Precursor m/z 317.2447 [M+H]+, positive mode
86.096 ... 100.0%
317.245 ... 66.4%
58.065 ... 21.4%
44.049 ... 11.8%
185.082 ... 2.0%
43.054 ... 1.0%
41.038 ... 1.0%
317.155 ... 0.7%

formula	C17H28N6
fragments	86.096 C5H12N+; 58.065 C3H8N+; 44.049 C2H6N+
name	{[7-(AZEPAN-1-YL)-5-METHYL-[1,2,4]TRIAZOLO[1,5-A]PYRIMIDIN-2-YL]METHYL}(METHYL)PROPYLAMINE
smiles	CCCN(C)Cc1nc2nc(C)cc(N3CCCCCC3)n2n1
instrument	Orbitrap ID-X, MSn scans merged into one pseudo-MS2
collision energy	NCE 20/30/40/60 merged
